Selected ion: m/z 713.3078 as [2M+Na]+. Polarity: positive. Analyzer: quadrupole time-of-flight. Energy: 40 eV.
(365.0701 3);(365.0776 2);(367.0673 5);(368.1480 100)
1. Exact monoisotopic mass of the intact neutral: 345.1590
2. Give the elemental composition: C20H19N5O
3. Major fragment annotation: 368.1480 C20H19N5NaO+
